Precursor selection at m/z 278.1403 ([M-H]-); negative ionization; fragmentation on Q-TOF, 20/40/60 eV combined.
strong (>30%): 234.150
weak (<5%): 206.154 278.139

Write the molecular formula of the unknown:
C15H21NO4
Annotated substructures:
carboxylic acid, amide, pyrrolidine, furan
Proper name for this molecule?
5-[3-(pentan-3-yl)pyrrolidine-1-carbonyl]furan-3-carboxylic acid
Give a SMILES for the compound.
CCC(CC)C1CCN(C(=O)c2cc(C(=O)O)co2)C1
